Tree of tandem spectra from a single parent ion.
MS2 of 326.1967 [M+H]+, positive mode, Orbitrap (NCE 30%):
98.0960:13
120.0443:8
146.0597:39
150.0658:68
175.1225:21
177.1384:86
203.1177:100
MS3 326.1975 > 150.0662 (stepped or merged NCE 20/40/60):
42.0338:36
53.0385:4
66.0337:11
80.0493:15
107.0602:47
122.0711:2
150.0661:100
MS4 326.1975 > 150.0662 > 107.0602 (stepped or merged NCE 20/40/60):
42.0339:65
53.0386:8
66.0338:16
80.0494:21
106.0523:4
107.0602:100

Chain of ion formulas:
C18H24N5O+ -(C11H16N2)-> C7H8N3O+ -(CHNO)-> C6H7N2+
Molecular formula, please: C18H23N5O
Proposed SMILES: Cc1nccc(CNC(=O)N2CCCCCC2c2ccncc2)n1
Substance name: N-[(2-methylpyrimidin-4-yl)methyl]-2-(pyridin-4-yl)azepane-1-carboxamide
